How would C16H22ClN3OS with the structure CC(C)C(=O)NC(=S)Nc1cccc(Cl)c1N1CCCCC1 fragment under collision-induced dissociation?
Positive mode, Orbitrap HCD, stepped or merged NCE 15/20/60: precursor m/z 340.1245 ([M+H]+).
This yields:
69.070 | 13,
153.021 | 5,
184.993 | 35,
196.993 | 15,
253.056 | 100,
340.124 | 11
